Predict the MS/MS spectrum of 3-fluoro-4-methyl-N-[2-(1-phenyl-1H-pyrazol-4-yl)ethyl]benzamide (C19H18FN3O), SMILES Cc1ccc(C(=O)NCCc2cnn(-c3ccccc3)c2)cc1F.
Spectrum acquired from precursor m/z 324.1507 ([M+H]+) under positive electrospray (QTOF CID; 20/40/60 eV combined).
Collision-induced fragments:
77.039 9
83.029 7
104.050 5
109.045 44
130.066 4
137.040 100
171.092 23
324.151 43
CCS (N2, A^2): 178.3
